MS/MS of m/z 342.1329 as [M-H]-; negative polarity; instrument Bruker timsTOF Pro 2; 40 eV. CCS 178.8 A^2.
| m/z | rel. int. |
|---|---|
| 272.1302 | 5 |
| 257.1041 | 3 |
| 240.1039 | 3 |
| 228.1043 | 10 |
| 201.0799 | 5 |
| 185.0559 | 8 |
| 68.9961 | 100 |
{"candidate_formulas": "C17H20F3NO3 (+1.9 ppm), C13H19F2N7S (+3.2 ppm), C11H21F3N5O2P (+4.9 ppm), C13H27Cl2N3O3 (-8.1 ppm); 55 CHNOPSFCl formulas within 10 ppm", "formula": "C17H20F3NO3", "fragments": "272.1302 C16H18NO3-; 201.0799 C12H11NO2-; 68.9961 CF3-", "smiles": "C(=O)(Cc1coc2cc(C)c(C)cc12)NC(C)(COC)C(F)(F)F"}
